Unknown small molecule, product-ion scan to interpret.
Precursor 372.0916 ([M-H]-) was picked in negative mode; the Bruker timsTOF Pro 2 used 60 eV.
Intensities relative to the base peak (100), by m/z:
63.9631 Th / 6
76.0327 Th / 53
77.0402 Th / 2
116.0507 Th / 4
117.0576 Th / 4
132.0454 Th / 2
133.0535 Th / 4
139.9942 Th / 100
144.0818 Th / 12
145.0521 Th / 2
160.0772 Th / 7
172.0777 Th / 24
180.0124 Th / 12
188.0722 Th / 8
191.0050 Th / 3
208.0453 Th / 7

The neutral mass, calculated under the [M-H]- assumption, is 372.0916 + 1.0073 = 373.0989 Da.
Of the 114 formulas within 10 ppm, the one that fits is C19H19NO5S (+1.3 ppm, RDBE 11).
Product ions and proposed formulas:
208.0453 C10H10NO2S-, loss of C9H8O3
188.0722 C11H10NO2-, loss of C8H8O3S
180.0124 C8H6NO2S-, loss of C11H12O3
172.0777 C11H10NO-, loss of C8H8O4S
160.0772 C10H10NO-, loss of C9H8O4S
144.0818 C10H10N-, loss of C9H8O5S
139.9942 C6H4O2S-, loss of C13H14NO3
76.0327 C6H4-, loss of C13H14NO5S
63.9631 O2S-, loss of C19H18NO3
Record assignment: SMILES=O=C(O)C1CCCN1C(=O)c1ccc(S(=O)(=O)Cc2ccccc2)cc1; formula=C19H19NO5S
